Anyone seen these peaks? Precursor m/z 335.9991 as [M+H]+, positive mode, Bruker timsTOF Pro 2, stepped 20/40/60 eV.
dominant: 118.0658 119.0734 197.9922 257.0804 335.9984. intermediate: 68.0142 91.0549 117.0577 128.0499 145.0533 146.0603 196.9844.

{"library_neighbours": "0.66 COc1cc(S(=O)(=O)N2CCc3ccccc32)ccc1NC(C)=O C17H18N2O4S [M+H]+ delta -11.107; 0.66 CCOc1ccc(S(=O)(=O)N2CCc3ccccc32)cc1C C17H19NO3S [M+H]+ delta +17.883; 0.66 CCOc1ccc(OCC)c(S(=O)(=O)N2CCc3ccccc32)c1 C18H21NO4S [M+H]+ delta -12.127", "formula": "C13H10BrN3O3", "diagnostic_ions": "91.0549 = benzyl/tropylium", "smiles": "C(N)(=O)c1cc(C(=O)N2CCc3cccc(Br)c32)on1"}
